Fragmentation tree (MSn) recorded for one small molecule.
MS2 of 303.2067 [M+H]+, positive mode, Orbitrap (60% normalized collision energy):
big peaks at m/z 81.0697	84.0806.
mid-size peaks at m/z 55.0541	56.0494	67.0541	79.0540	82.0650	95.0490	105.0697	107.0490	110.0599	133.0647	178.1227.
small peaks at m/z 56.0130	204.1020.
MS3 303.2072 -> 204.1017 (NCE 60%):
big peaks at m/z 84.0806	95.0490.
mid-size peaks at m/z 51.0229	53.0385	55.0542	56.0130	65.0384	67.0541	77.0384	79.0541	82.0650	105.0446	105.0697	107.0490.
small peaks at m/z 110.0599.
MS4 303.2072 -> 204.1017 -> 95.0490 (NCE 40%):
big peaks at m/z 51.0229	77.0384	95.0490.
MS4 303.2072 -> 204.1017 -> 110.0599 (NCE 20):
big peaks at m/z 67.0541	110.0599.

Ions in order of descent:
C18H27N2O2+ -(C6H13N)-> C12H14NO2+ -(C6H7NO)-> C6H7O+
C18H27N2O2+ -(C6H13N)-> C12H14NO2+ -(C6H6O)-> C6H8NO+
formula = C18H26N2O2
smiles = NC1CCC(C(=O)N2CCC(Oc3ccccc3)CC2)CC1
